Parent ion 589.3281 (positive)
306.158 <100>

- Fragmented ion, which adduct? [2M+Na]+
- Formula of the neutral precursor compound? C17H21N3O
- Which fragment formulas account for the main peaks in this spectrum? 306.158 C17H21N3NaO+
- Instrument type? Bruker timsTOF Pro 2
- CE: 20/40/60 eV combined
- CCS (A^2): 239.4
